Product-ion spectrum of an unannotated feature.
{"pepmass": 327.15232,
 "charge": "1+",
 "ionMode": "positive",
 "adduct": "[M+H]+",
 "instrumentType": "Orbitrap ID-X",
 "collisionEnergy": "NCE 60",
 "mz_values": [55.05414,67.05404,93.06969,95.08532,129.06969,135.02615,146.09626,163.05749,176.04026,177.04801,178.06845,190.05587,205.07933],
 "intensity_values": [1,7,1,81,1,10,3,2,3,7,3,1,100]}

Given [M+H]+, one obtains M = 327.15232 - 1.0073 = 326.1450 Da.
Formula: C19H22N2OS, -0.7 ppm, RDBE 10 (one of 18 candidates at 5 ppm).
Consistent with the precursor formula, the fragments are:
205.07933 C11H13N2S+, loss of C8H10O
177.04801 C9H9N2S+, loss of C10H14O
176.04026 C9H8N2S+, loss of C10H15O
95.08532 C7H11+, loss of C12H12N2OS
67.05404 C5H7+, loss of C14H16N2OS
Fragment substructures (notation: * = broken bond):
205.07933 *Nc1nc(-c2ccc(CC)cc2)cs1
177.04801 *Nc1nc(-c2ccc(*)cc2)cs1
176.04026 *Nc1nc(-c2ccc(*)cc2)cs1
95.08532 *C1CC2CCC1C2
Top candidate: N-[4-(4-ethylphenyl)-1,3-thiazol-2-yl]bicyclo[2.2.1]heptane-2-carboxamide, C19H22N2OS, SMILES C(=O)(Nc1nc(-c2ccc(CC)cc2)cs1)C1CC2CCC1C2
